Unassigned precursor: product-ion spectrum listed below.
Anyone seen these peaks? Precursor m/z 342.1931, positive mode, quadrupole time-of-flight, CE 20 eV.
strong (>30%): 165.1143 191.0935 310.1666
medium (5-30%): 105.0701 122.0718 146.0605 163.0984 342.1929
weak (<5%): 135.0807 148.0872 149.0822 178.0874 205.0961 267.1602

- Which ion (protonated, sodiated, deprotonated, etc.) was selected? [M+H]+
- Molecular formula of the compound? C18H23N5O2
- Putative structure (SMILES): COCc1ccccc1CNC(=O)N1CCN(c2ncccn2)CC1
